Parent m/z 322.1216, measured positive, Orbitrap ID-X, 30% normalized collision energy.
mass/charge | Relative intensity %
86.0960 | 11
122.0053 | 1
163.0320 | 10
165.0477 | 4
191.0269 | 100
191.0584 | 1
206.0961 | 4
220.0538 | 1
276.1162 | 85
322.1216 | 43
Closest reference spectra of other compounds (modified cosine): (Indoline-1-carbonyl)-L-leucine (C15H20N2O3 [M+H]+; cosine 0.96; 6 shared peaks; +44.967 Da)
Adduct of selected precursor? [M+H]+
Empirical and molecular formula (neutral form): C15H19N3O3S
Which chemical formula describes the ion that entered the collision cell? C15H20N3O3S+
Predicted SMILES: s1c(-n2cccc2)nc(C)c1C(=O)NC(CC(C)C)C(=O)O
Compound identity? EiM08-09945
